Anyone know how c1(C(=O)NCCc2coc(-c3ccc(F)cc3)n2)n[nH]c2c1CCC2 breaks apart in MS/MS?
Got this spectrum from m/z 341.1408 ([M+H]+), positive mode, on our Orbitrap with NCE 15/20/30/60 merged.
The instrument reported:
{41.0384, 4} [C3H5+] | {69.0332, 29} | {122.0398, 22} | {123.0237, 3} |
{135.0555, 13} [C7H7N2O+] | {152.0817, 15} [C7H10N3O+] | {153.0656, 28} | {162.0711, 4} [C10H9FN+] |
{174.0350, 4} [C10H5FNO+] | {178.0661, 4} [C10H9FNO+] | {190.0662, 100} [C11H9FNO+] | {341.1405, 44} [C18H18FN4O2+]
